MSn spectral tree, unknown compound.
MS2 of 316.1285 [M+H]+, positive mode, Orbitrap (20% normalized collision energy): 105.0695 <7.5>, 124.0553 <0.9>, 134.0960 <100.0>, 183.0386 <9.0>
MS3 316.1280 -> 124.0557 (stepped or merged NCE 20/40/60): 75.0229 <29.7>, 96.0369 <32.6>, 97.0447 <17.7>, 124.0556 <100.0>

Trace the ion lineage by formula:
C17H19FN3S+ -(C10H12N2S)-> C7H7FN+
What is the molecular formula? C17H18FN3S. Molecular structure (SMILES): C1NC(=S)N(c2ccc(F)cc2)CN1CCc1ccccc1.
